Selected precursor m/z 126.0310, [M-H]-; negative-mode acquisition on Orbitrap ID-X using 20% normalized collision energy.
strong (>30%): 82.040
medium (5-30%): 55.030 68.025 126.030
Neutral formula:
C4H5N3O2
Formula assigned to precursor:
C4H4N3O2-
Write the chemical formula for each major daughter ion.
82.040 C3H4N3-; 68.025 C2H2N3-
In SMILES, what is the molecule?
O=C(O)Cn1cncn1
Identify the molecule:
Azole-TP 1,2,4 triazole acetic acid
